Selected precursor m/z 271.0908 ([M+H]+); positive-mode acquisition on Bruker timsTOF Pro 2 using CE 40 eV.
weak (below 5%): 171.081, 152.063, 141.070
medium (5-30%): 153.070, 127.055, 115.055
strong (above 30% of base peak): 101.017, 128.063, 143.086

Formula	C15H14N2OS
Smiles	c1ccc2c(c1)CCC21CC1C(=O)Nc1nccs1
